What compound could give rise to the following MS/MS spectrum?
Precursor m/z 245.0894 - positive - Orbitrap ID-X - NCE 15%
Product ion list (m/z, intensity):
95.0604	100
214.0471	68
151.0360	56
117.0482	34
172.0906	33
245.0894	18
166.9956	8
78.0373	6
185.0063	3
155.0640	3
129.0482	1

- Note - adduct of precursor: [M+H]+
- Which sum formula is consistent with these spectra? C9H16N4S2
- Superclass/class: Imidazoles
- Resolved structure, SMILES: CN=C(S)NCCSCc1nc[nH]c1C
- Identify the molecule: Metiamide
